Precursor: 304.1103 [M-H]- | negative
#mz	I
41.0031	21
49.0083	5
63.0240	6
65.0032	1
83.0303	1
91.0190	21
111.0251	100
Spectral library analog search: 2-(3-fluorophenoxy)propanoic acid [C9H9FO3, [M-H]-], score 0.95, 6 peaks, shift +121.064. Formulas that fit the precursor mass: C15H16FN3O3 (0.0 ppm), C8H22ClFN5O2P (-2.6 ppm), C9H17FN7O2P (+3.4 ppm); 19 CHNOPSFCl formulas within 5 ppm. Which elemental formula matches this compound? C15H16FN3O3. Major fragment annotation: 111.0251 C6H4FO-, 91.0190 C6H3O-, 63.0240 C5H3-, 41.0031 C2HO-. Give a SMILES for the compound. Cc1cc(=O)n(CC(=O)NCCOc2ccc(F)cc2)cn1. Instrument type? Orbitrap ID-X, MSn scans merged into one pseudo-MS2. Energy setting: NCE 15/20/40/60 merged.
